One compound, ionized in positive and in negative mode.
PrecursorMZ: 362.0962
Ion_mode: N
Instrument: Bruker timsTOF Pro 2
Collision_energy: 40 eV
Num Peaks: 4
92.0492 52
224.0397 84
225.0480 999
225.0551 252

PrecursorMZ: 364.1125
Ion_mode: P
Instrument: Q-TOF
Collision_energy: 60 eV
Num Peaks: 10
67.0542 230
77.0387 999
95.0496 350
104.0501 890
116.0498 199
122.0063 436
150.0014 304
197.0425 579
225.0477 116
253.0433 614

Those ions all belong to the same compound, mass 363.1035 from 362.0962 as [M-H]-, 363.1052 from 364.1125 as [M+H]+.
Q: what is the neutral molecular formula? C20H17N3O2S. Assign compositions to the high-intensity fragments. from the [M-H]- precursor, 225.0480 C13H9N2S-, 224.0397 C13H8N2S-, 92.0492 C6H6N-. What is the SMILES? O=C(NCCc1ccco1)c1cn(-c2ccccc2)nc1-c1cccs1.
